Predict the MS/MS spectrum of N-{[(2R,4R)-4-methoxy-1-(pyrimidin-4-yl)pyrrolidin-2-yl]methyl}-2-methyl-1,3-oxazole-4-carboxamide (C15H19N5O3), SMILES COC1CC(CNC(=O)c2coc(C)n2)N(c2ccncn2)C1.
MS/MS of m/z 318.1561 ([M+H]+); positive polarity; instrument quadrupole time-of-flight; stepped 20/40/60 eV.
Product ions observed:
strong (>30%): 318.158 [C15H20N5O3+]
medium (5-30%): 160.088 [C9H10N3+] 192.114 [C10H14N3O+] 120.056 [C6H6N3+] 110.024 [C5H4NO2+] 152.082 [C7H10N3O+]
weak (<5%): 286.132 [C14H16N5O2+] 108.056 [C5H6N3+] 191.082 [C10H11N2O2+] 82.066 [C5H8N+] 132.058
CCS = 173.9
